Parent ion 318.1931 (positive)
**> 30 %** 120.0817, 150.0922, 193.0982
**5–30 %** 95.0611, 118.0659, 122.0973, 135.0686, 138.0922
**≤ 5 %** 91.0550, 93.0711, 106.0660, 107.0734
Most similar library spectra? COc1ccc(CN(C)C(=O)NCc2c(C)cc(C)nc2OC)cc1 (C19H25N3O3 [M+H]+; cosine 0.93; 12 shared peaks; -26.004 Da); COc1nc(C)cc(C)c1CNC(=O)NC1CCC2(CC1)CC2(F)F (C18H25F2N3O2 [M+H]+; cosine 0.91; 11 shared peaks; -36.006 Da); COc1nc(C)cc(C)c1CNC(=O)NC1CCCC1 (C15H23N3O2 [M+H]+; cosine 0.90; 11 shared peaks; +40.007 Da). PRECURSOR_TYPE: [M+H]+. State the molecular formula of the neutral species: C16H23N5O2. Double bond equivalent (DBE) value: 8. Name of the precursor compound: 1-[(2-methoxy-4,6-dimethylpyridin-3-yl)methyl]-3-methyl-3-[(1-methyl-1H-pyrazol-4-yl)methyl]urea. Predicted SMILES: COc1nc(C)cc(C)c1CNC(=O)N(C)Cc1cnn(C)c1. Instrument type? Bruker timsTOF Pro 2. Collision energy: 40 eV. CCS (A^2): 171.2.
